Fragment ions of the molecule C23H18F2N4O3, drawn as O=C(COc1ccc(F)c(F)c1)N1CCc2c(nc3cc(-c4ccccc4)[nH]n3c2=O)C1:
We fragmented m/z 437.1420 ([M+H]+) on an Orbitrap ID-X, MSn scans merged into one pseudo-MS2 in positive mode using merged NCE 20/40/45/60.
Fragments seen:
**over 30%** 265.108 / 437.142
**5 to 30%** 91.041 / 115.054 / 118.052 / 210.103 / 222.103 / 237.113 / 238.097 / 248.082 / 249.090
**up to 5%** 170.071
